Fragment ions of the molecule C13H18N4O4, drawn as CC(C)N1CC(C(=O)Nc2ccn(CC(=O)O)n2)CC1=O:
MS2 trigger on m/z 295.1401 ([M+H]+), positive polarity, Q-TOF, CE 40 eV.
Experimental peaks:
s (above 30% of base peak): 178.062. m (5-30%): 96.056; 122.072; 142.062; 150.067; 196.072; 224.067. w (below 5%): 72.082; 84.045; 108.056; 110.036; 122.036.
CCS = 166.3
